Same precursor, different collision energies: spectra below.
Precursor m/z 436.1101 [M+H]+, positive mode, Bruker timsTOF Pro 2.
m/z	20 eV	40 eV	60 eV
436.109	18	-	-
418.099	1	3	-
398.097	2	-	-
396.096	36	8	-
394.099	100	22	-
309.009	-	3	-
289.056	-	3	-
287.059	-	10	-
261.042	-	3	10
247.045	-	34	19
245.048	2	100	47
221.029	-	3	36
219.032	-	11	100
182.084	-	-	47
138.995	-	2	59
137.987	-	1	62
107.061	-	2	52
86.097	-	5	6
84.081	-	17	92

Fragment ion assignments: 394.099 C18H21ClN3O3S+; 287.059 C15H12ClN2O2+; 245.048 C13H10ClN2O+; 138.995 C7H4ClO+; 84.081 C5H10N+
Deduce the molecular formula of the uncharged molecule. C20H22ClN3O4S
What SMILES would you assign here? CC(=O)Nc1ccc(NC(=O)c2cc(S(=O)(=O)N3CCCCC3)ccc2Cl)cc1
